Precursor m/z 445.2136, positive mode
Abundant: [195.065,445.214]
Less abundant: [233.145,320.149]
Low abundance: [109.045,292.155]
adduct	[M+H]+
neutral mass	444.2061
formula	C24H29FN2O5
precursor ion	C24H30FN2O5+
fragments	320.149 C17H22NO5+; 233.145 C14H18FN2+; 195.065 C10H11O4+; 109.045 C7H6F+
groups	amide, methoxy, benzene ring, piperidine, aryl fluoride
smiles	COc1cc(C(=O)N2CCCC(C)(C(=O)NCc3ccc(F)cc3)C2)cc(OC)c1OC
instrument	Orbitrap ID-X
collision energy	NCE 20%
